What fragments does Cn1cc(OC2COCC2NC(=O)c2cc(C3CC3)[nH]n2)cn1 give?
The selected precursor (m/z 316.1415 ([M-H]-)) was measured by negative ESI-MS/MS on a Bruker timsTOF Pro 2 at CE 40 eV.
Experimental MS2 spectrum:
HIGH, 30-100%: 97.0386 107.0624 [C6H7N2-] 136.0516 [C6H6N3O-] 218.0870
MID, 5-30%: 82.0276 164.0446 190.0970 200.0812
LOW, 0-5%: 137.0293 173.0734 [C10H9N2O-] 193.1365
Ion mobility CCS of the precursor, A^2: 183.6
